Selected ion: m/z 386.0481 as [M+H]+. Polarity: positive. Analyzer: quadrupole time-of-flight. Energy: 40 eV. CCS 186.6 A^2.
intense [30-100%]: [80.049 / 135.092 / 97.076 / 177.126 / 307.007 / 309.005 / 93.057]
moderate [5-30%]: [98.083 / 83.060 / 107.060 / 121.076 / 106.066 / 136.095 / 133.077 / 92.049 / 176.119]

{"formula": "C16H17Cl2N3O2S", "groups": "tertiary amine, sulfonamide, benzene ring, pyridine, piperazine, aryl chloride", "smiles": "O=S(=O)(c1c(Cl)cccc1Cl)N1CCN(Cc2ccncc2)CC1"}
